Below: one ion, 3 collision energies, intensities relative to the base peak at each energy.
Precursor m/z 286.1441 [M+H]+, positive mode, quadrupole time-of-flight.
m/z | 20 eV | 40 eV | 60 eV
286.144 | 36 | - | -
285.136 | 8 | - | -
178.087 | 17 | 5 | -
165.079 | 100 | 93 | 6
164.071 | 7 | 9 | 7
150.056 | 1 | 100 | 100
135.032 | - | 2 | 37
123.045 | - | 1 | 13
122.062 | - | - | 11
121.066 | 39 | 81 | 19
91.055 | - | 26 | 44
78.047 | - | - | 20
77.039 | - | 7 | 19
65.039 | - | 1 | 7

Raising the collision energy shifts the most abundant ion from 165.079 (C9H11NO2+) to 150.056 (C8H8NO2+).
1. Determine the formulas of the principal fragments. 178.087 C10H12NO2+, 165.079 C9H11NO2+, 150.056 C8H8NO2+, 135.032 C7H5NO2+, 123.045 C7H7O2+, 122.062 C7H8NO+, 121.066 C8H9O+, 91.055 C7H7+
2. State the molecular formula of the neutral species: C17H19NO3
3. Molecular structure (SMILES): COc1cccc(CN2CCOc3ccc(OC)cc32)c1
